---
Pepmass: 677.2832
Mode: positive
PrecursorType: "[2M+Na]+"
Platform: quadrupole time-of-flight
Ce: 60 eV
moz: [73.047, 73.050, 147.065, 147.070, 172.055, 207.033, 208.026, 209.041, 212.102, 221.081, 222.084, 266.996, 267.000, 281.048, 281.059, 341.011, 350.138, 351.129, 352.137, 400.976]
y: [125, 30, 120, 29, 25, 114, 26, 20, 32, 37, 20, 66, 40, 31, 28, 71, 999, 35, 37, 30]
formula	C19H21NO4
name	5-{[2-(2,3-dihydro-1H-inden-5-yl)-N-methylacetamido]methyl}-2-methylfuran-3-carboxylic acid
smiles	Cc1oc(CN(C)C(=O)Cc2ccc3c(c2)CCC3)cc1C(=O)O
